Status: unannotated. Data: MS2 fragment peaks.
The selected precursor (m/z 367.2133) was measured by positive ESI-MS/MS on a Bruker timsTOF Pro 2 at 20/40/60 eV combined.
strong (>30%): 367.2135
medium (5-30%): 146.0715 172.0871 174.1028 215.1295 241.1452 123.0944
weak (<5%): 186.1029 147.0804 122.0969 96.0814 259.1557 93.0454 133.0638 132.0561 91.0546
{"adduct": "[M+H]+", "formula": "C21H26N4O2", "smiles": "Cc1ccccc1OCC(O)CN1CCCC(c2nnc3ccccn23)C1"}
